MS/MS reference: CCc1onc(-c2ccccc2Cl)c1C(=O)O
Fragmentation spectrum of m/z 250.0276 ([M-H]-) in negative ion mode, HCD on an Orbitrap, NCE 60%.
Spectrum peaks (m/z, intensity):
[40.019,10%]
[55.019,5%]
[65.998,6%]
[96.046,100%]
[126.996,3%]
